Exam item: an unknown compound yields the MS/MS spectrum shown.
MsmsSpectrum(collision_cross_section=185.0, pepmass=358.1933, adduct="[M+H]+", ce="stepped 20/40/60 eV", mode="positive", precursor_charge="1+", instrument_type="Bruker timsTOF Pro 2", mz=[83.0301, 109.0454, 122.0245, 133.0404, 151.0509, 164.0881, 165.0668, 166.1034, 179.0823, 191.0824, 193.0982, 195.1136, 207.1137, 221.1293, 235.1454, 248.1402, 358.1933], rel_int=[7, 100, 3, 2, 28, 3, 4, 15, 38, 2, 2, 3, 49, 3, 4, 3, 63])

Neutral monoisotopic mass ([M+H]+): 358.1933 - 1.0073 = 357.1860 Da
Only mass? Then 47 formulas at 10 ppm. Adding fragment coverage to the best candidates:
C17H25F2N3O3 -1.0 ppm, 97%
C20H24FN3O2 +2.2 ppm, 97%
C15H27N5O3S +7.2 ppm, 59%
C17H28FN3O2S -7.3 ppm, 97%
Coverage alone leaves C20H24FN3O2 and C17H25F2N3O3 tied. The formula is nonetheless C20H24FN3O2 (+2.2 ppm, RDBE 10).
Reading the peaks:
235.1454 C13H19N2O2+, loss of C7H6FN
207.1137 C11H15N2O2+, loss of C9H10FN
195.1136 C10H15N2O2+, loss of C10H10FN
179.0823 C9H11N2O2+, loss of C11H14FN
166.1034 C10H13FN+, loss of C10H12N2O2
165.0668 C8H9N2O2+, loss of C12H16FN
164.0881 C10H11FN+, loss of C10H14N2O2
151.0509 C7H7N2O2+, loss of C13H18FN
109.0454 C7H6F+, loss of C13H19N3O2; fluorobenzyl
Structural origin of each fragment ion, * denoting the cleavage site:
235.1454 *CCCN(CC*)c1ccc(C(=O)OCC)cn1
165.0668 *N(*)c1ccc(C(=O)OCC)cn1
109.0454 *Cc1ccc(F)cc1
Spectrum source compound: CCOC(=O)c1ccc(N2CCCN(Cc3ccc(F)cc3)CC2)nc1, C20H24FN3O2.
